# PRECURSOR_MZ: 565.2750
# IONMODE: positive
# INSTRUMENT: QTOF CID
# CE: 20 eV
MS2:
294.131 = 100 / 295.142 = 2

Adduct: [2M+Na]+
Neutral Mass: 271.1420
Formula: C13H21NO5
